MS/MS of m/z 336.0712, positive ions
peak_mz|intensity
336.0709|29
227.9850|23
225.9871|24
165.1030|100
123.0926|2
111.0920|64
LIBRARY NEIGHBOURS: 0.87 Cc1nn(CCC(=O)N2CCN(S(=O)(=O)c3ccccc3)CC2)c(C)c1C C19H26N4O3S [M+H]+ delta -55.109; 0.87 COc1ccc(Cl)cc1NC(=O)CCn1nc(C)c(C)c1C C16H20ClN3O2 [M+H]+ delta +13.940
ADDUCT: [M+H]+
FORMULA: C15H18BrN3O
FRAGMENTS: 225.9871 C9H9BrNO+; 165.1030 C9H13N2O+; 111.0920 C6H11N2+
SMILES: Cc1nn(CCC(=O)Nc2ccc(Br)cc2)c(C)c1C
NAME: N-(4-bromophenyl)-3-(3,4,5-trimethyl-1H-pyrazol-1-yl)propanamide
INSTRUMENT: Bruker timsTOF Pro 2
COLLISION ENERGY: 20 eV
CCS: 176.3
